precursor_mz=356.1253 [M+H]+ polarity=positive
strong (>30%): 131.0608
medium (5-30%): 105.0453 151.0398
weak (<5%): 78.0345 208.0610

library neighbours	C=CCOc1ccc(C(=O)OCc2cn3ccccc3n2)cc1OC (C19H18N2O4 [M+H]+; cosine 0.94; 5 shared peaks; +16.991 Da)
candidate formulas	C14H24F2NO3PS (-0.7 ppm), C18H17N3O5 (+3.4 ppm), C8H18F5N7OS (-9.4 ppm); 80 CHNOPSFCl formulas within 10 ppm
formula	C18H17N3O5
precursor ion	C18H18N3O5+
fragments	151.0398 C8H7O3+; 131.0608 C8H7N2+
groups	ester, amide, methoxy, benzene ring, pyridine, imidazole
smiles	c1(COC(=O)c2ccc(OCC(N)=O)c(OC)c2)cn2ccccc2n1
instrument	Bruker timsTOF Pro 2
collision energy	40 eV
ccs	192.5
